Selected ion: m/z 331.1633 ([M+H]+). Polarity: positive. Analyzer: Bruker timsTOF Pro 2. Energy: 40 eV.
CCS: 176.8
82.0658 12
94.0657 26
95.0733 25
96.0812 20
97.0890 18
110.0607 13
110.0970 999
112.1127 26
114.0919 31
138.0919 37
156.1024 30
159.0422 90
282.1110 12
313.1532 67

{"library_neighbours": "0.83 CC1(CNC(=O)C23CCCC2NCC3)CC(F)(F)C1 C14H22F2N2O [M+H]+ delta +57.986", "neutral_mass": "330.1555", "formula": "C16H21F3N2O2", "neutral_losses": "H2O (water) to 313.1532", "groups": "amide; alcohol; tertiary amine; benzene ring; piperidine; trifluoromethyl", "smiles": "CN1CCCC(O)(CC(=O)NCc2ccc(C(F)(F)F)cc2)C1", "name": "2-(3-hydroxy-1-methylpiperidin-3-yl)-N-{[4-(trifluoromethyl)phenyl]methyl}acetamide"}
